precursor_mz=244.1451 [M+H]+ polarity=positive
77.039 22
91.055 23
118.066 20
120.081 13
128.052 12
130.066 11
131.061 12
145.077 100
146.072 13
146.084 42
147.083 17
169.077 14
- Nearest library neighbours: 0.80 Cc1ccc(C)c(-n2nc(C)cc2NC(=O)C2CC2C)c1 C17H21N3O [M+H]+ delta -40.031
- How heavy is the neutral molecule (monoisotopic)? 243.1372
- Chemical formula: C14H17N3O
- Any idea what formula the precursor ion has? C14H18N3O+
- Which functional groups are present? amide; benzene ring; pyrazole
- Write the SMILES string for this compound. c1cc(-n2nc(C)cc2NC(C)=O)c(C)cc1C
- Which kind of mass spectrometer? Bruker timsTOF Pro 2
- Collision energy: 60 eV
- CCS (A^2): 156.4
